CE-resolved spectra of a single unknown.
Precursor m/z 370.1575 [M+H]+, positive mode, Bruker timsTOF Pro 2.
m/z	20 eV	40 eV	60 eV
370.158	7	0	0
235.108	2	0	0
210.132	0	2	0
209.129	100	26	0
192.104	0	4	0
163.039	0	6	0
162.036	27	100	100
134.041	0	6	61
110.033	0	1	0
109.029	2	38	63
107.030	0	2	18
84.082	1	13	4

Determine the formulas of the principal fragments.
162.036 C9H5FNO+; 134.041 C8H5FN+; 84.082 C5H10N+
Elemental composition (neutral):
C20H20FN3O3
Assigned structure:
Cc1occc1C(=O)NC1CCN(C(=O)c2c[nH]c3cc(F)ccc23)CC1
